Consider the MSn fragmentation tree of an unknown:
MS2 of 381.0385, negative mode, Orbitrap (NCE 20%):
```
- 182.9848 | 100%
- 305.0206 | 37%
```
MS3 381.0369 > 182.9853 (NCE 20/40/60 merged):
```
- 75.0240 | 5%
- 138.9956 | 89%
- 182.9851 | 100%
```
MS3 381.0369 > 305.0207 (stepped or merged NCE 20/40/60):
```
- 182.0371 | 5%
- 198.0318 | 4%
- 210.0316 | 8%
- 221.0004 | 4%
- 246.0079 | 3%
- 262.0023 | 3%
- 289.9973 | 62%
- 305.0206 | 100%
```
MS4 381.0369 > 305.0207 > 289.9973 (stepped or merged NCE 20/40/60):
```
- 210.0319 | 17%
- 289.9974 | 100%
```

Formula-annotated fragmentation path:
C17H14ClO8- -(C9H10O5)-> C8H4ClO3-
C17H14ClO8- -(C2H4O3)-> C15H10ClO5- -(CH3)-> C14H7ClO5-
{"adduct": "[M-H]-", "formula": "C17H15ClO8", "np_class": "Polyketides > Diphenyl ethers (DPEs)", "name": "Isodihydromaldoxin", "smiles": "O(C)C(=O)c1cc(O)cc(OC)c1Oc1cc(C)c(Cl)c(O)c1C(=O)O"}
